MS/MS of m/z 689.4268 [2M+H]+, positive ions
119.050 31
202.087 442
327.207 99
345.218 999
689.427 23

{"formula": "C20H28N2O3", "smiles": "O=C1CCCN1Cc1cccc(C(=O)NCC2CCCC(CO)C2)c1", "instrument": "Bruker timsTOF Pro 2", "collision_energy": "20/40/60 eV combined", "ccs": "248.5"}
